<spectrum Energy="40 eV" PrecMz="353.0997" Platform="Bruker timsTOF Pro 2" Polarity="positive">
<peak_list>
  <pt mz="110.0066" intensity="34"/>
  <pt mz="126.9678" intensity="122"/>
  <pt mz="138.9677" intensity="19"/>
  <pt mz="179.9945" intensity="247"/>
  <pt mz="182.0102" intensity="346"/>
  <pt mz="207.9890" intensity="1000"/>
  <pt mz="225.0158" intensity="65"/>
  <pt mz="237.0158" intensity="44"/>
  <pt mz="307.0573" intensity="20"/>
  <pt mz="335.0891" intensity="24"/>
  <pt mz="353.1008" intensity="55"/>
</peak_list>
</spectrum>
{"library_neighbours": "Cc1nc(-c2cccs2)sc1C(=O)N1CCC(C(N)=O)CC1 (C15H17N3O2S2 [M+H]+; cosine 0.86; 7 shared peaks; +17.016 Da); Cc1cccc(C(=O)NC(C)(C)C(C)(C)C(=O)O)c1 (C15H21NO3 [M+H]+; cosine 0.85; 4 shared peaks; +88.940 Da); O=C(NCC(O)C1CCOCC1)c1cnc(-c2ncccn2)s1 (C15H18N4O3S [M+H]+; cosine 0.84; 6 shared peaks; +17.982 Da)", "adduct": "[M+H]+", "neutral_mass": "352.0915", "candidate_formulas": "C16H20N2O3S2 (+2.5 ppm), C11H12F4N6O3 (+4.9 ppm), C13H16N6O4S (-8.4 ppm), C11H15ClF6N4 (+9.9 ppm); 119 CHNOPSFCl formulas within 10 ppm", "formula": "C16H20N2O3S2", "smiles": "c1(-c2nc(C)c(C(=O)NCC(O)C3CCOCC3)s2)cccs1"}
